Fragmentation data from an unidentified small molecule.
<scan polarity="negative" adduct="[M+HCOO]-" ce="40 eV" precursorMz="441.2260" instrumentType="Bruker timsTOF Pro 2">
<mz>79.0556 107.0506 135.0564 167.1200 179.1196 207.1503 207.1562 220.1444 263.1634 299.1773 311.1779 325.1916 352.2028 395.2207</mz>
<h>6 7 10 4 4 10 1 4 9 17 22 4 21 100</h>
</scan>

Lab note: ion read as [M+HCOO]-, so M = 441.2260 - 44.9982 = 396.2278 Da.
Mass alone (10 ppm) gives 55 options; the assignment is C21H28N6O2, error +1.1 ppm, RDBE 11.
Product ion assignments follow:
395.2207 C21H27N6O2-, loss of formic acid from the adduct (CH2O2)
311.1779 C19H23N2O2-, loss of C3H6N4O2
299.1773 C18H23N2O2-, loss of C4H6N4O2
263.1634 C12H19N6O-, loss of C10H10O3
207.1503 C12H19N2O-, loss of C10H10N4O3
135.0564 C7H7N2O-, loss of C15H22N4O3
107.0506 C7H7O-, loss of C15H22N6O3
Cleaved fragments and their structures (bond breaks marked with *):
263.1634 *N1CCC(NC(=O)C2CCc3nnnn3CC2)CC1
What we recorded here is N-[1-(3-phenylpropanoyl)piperidin-4-yl]-5H,6H,7H,8H,9H-[1,2,3,4]tetrazolo[1,5-a]azepine-7-carboxamide, with formula C21H28N6O2 and SMILES O=C(NC1CCN(C(=O)CCc2ccccc2)CC1)C1CCc2nnnn2CC1.
Remember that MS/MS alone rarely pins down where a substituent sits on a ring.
